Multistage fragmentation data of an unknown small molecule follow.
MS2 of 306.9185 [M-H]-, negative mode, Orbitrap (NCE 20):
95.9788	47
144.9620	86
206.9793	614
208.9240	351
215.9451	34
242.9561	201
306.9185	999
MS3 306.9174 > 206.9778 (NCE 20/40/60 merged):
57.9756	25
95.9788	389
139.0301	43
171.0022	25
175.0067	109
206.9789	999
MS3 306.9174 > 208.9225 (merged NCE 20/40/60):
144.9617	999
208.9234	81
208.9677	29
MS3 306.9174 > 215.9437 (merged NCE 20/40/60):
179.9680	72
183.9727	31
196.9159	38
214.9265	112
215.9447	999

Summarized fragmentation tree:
C9H5Cl2N2O2S2- -(C3H2N2S)-> C6H3Cl2O2S-
Based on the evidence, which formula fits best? C9H6Cl2N2O2S2. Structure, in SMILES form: O=S(=O)(Nc1nccs1)c1cc(Cl)ccc1Cl.
